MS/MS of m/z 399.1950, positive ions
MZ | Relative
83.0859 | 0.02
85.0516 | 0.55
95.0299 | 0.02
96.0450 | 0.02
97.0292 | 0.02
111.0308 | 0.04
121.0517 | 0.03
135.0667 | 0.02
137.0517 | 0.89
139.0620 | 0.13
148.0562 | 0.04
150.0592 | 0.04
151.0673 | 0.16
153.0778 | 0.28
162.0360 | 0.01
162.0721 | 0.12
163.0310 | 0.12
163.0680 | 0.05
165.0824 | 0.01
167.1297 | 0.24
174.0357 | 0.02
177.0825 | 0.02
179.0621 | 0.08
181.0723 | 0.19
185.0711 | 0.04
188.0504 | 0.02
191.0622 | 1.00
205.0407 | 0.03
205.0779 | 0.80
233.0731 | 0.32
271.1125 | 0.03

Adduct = [M+H]+
Candidate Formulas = C14H29Cl2FN8 (+0.2 ppm), C19H30N2O5S (+0.5 ppm), C19H28ClFN4O2 (-1.9 ppm), C22H26F4O2 (+2.1 ppm), C20H23FN6O2 (+2.7 ppm); 93 CHNOPSFCl formulas within 10 ppm
Formula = C20H23FN6O2
Precursor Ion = C20H24FN6O2+
Rdbe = 12
Smiles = O=C(CCCc1nc(-c2ccc(F)cc2)no1)Nc1ncn(C2CCCCC2)n1
Instrument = Bruker timsTOF Pro 2
Collision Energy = 40 eV
Ccs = 189.5
